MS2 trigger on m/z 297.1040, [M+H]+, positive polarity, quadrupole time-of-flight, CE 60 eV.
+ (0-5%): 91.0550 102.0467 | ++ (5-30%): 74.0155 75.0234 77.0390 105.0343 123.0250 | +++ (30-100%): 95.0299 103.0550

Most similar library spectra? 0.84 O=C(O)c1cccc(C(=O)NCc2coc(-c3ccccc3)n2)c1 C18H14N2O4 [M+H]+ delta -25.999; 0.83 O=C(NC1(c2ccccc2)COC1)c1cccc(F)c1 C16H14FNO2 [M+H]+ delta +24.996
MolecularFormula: C17H13FN2O2
Annotated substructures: amide; benzene ring; aryl fluoride
Give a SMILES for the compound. O=C(NCc1ncc(-c2ccccc2)o1)c1cccc(F)c1
